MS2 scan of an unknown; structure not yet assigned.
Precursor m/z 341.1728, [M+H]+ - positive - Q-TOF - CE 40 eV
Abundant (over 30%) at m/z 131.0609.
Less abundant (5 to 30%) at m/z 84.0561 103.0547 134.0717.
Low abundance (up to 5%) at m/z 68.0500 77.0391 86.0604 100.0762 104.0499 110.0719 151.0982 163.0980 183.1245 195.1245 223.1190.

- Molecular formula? C17H20N6O2
- Structure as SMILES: COC1CC(c2nc(C)n[nH]2)N(C(=O)Cn2ncc3ccccc32)C1
